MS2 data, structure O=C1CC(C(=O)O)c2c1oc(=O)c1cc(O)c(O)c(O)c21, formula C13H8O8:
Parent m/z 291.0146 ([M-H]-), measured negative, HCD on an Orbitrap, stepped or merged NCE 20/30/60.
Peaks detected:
strong (>30%): 247.0241 [C12H7O6-]
medium (5-30%): 191.0348 [C10H7O4-] 291.0142 [C13H7O8-] 145.0293 173.0242 [C10H5O3-] 190.0269 [C10H6O4-] 147.0450 163.0400 [C9H7O3-]
weak (<5%): 119.0500 135.0450 219.0294 [C11H7O5-] 175.0397 [C10H7O3-]
